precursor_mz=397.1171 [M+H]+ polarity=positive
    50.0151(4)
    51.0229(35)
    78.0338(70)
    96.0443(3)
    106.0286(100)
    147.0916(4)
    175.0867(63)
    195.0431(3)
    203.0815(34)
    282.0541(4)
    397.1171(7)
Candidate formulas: C25H17FN2S (+0.4 ppm), C19H17ClN6O2 (-0.8 ppm), C22H15F3N2O2 (+3.2 ppm), C12H13F5N8O2 (+4.2 ppm), C9H17F5N8O2S (-4.3 ppm); 97 CHNOPSFCl formulas within 5 ppm. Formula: C19H17ClN6O2. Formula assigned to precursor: C19H18ClN6O2+. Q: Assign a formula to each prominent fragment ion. 175.0867 C10H11N2O+; 106.0286 C6H4NO+; 78.0338 C5H4N+. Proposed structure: O=C(Nc1ccn(-c2ncccc2Cl)n1)C1CCCN1C(=O)c1ccncc1. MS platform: Orbitrap ID-X, MSn scans merged into one pseudo-MS2. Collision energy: merged NCE 15/20/40/60.
